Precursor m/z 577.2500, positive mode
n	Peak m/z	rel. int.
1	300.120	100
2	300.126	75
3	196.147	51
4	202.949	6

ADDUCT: [2M+Na]+
FORMULA: C15H19NO4
PRECURSOR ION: C30H38N2NaO8+
RDBE: 7
INSTRUMENT: Bruker timsTOF Pro 2
COLLISION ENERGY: 60 eV
CCS: 276.8
